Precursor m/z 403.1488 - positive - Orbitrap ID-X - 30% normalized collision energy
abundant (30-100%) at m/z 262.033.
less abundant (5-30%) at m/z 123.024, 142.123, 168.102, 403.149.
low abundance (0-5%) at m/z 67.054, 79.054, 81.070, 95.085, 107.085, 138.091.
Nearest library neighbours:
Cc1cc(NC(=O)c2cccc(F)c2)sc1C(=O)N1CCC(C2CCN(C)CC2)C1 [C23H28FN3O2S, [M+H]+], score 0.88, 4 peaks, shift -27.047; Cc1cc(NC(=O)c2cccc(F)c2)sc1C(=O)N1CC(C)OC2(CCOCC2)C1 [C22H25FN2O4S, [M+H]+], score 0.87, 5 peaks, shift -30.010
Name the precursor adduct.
[M+H]+
Formula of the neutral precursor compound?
C21H23FN2O3S
Name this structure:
3-fluoro-N-{4-methyl-5-[3-(oxan-4-yl)azetidine-1-carbonyl]thiophen-2-yl}benzamide
Q: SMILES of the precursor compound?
c1(NC(=O)c2cccc(F)c2)cc(C)c(C(=O)N2CC(C3CCOCC3)C2)s1
